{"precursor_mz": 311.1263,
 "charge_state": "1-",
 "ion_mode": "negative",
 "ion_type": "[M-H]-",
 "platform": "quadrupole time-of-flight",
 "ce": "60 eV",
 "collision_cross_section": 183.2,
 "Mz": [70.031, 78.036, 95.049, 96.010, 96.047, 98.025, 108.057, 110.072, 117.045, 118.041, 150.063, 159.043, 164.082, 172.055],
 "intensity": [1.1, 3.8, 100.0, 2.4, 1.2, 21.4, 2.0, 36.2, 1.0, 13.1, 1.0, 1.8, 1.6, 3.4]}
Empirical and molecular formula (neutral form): C15H16N6O2
Structural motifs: amide; pyridine; pyrazole
Report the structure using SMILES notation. Cc1cc(NC(=O)CCc2nc(-c3ccncc3)no2)n(C)n1
